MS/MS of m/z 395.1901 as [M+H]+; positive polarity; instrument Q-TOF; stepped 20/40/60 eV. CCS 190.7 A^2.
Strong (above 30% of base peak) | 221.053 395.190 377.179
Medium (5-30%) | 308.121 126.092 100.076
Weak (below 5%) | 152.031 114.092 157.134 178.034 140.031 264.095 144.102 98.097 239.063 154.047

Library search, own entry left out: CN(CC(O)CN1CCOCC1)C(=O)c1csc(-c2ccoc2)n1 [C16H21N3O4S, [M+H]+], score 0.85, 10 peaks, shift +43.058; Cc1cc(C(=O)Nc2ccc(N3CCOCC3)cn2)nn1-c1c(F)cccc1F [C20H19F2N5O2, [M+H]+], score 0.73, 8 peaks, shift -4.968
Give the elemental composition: C19H24F2N4O3
Fragmentation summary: 377.179 C19H23F2N4O2+, 308.121 C15H16F2N3O2+, 221.053 C11H7F2N2O+, 126.092 C7H12NO+, 100.076 C5H10NO+
What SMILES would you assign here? Cc1cc(C(=O)N(C)CC(O)CN2CCOCC2)nn1-c1c(F)cccc1F
